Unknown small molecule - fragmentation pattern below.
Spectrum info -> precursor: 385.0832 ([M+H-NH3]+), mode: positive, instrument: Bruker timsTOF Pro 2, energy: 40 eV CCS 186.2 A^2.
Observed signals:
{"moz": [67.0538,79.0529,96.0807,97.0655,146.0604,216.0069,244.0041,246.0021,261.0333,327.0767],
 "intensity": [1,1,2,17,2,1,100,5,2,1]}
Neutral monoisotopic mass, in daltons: 401.1021. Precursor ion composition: C17H16F3N2O3S+. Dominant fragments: 244.0041 C10H5F3NOS+; 97.0655 C6H9O+. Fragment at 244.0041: C10H5F3NOS+. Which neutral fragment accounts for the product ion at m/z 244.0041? C7H11NO2. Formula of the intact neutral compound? C17H18F3N3O3S. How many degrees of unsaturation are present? 9. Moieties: amide; pyridine; thiophene; trifluoromethyl. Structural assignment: Cc1c(C(=O)NCC2(C(N)=O)CCOCC2)sc2nc(C(F)(F)F)ccc12.
